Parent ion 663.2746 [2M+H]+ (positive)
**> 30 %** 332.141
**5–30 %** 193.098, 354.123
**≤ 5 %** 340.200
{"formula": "C17H18FN3O3", "smiles": "COCC(=O)Nc1cccc(NCC(=O)Nc2cccc(F)c2)c1", "instrument": "Bruker timsTOF Pro 2", "collision_energy": "20 eV", "ccs": "254.9"}
